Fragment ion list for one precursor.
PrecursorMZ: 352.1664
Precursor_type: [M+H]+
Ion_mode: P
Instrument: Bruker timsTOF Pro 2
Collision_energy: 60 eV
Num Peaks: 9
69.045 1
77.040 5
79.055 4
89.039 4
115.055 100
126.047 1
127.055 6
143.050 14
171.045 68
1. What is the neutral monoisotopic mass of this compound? 351.1583
2. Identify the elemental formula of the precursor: C20H22N3O3+
3. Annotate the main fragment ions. 171.045 C11H7O2+, 143.050 C10H7O+, 115.055 C9H7+
4. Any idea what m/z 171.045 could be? C11H7O2+
5. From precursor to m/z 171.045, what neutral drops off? C9H15N3O
6. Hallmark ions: 77.040 = phenyl
7. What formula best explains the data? C20H21N3O3
8. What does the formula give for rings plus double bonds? 12
9. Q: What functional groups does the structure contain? amide; alcohol; benzene ring; furan; pyrazole
10. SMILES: O=C(NC1CC(Cn2cccn2)CC1O)c1occc1-c1ccccc1
